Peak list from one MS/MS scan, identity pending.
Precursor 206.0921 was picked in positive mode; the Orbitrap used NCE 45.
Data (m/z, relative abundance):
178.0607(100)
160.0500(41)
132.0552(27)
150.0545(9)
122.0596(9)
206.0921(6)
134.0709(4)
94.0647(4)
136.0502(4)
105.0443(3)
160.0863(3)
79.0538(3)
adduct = [M+H]+
neutral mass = 205.0851
formula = C10H11N3O2
rdbe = 7
smiles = CCn1ncc2cc(C(=O)O)c(C)nc21
